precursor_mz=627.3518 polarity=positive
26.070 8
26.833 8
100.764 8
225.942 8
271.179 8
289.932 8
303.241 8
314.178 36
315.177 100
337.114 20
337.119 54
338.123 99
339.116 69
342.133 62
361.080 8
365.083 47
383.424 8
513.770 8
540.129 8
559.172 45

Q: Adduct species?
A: [2M+H]+
Q: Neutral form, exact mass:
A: 313.1712
Q: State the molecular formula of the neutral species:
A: C16H27NO3S
Q: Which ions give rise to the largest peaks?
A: 314.178 C16H28NO3S+
Q: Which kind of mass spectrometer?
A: Bruker timsTOF Pro 2
Q: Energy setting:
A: 40 eV
Q: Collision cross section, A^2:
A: 247.7
